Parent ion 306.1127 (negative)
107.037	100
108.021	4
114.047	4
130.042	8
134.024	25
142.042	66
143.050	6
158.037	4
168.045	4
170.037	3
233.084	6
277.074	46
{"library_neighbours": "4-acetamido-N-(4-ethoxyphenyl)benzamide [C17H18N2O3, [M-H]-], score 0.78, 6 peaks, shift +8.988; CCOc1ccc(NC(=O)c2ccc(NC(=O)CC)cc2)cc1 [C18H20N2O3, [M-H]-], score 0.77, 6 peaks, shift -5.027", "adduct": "[M-H]-", "candidate_formulas": "C17H19F2NS (-2.1 ppm), C19H17NO3 (-2.8 ppm), C9H18ClF4N5 (+4.2 ppm); 19 CHNOPSFCl formulas within 5 ppm", "formula": "C19H17NO3", "fragments": "277.074 C17H11NO3-, 142.042 C10H6O-, 107.037 C6H5NO-", "rdbe": "12", "smiles": "CCOc1ccc(NC(=O)c2cc3ccccc3cc2O)cc1", "instrument": "Orbitrap ID-X", "collision_energy": "60% (normalized)"}
